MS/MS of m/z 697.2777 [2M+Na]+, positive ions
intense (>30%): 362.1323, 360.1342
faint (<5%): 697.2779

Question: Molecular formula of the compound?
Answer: C18H24ClNO3
Question: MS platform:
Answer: Bruker timsTOF Pro 2
Question: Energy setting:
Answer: 20 eV
Question: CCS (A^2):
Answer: 253.4
